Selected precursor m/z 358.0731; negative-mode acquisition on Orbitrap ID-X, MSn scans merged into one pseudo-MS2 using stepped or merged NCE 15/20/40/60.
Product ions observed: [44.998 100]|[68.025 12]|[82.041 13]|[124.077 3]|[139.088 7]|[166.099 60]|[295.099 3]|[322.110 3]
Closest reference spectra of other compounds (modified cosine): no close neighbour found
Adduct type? [M+HCOO]-
Formula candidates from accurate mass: C14H17Cl2N3O (+0.1 ppm), C12H13ClFN5O2 (+2.3 ppm), C12H21ClFNOS2 (+3.8 ppm), C10H9F2N7O3 (+4.5 ppm); 30 CHNOPSFCl formulas within 5 ppm
Formula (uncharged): C14H17Cl2N3O
Annotate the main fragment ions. 166.099 C8H12N3O-, 139.088 C7H11N2O-, 82.041 C3H4N3-, 68.025 C2H2N3-
2D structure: CCCCC(O)(Cn1cncn1)c1ccc(Cl)cc1Cl
Name: Hexaconazole
